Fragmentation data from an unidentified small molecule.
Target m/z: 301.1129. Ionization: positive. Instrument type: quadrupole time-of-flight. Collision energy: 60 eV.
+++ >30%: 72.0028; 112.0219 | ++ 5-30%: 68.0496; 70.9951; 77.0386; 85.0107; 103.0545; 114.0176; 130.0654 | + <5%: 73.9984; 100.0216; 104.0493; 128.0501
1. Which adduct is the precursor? [M+H]+
2. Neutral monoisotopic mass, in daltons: 300.1045
3. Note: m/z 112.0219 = C5H6NS+
4. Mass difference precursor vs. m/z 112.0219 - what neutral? C10H11N3O
5. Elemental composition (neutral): C15H16N4OS
6. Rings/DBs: 10
7. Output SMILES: N(C(=O)NCc1nc(C)cs1)C(C)c1ccc(C#N)cc1
